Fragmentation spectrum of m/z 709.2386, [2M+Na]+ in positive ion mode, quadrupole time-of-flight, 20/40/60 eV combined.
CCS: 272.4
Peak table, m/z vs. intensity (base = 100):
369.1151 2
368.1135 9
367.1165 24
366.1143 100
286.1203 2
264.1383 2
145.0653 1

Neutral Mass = 343.1242
Formula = C19H21NO3S
Fragments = 366.1143 C19H21NNaO3S+
Name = N-(2-methanesulfonyl-1-phenylethyl)-2,3-dihydro-1H-indene-5-carboxamide
Smiles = S(C)(=O)(=O)CC(NC(=O)c1ccc2c(c1)CCC2)c1ccccc1
